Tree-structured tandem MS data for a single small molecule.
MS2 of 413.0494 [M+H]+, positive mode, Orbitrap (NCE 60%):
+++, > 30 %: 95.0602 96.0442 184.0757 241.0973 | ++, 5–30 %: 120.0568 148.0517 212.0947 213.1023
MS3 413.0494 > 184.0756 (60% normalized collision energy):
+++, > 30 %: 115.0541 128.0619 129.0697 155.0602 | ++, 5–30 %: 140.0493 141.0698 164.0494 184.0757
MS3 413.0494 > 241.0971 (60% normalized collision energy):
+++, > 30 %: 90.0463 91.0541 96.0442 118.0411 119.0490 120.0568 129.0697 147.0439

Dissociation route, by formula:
C20H18BrN2O3+ -(C6H5BrO)-> C14H13N2O2+
formula	C20H17BrN2O3
smiles	COc1ccc(C(=O)Nc2cccnc2)cc1COc1ccccc1Br
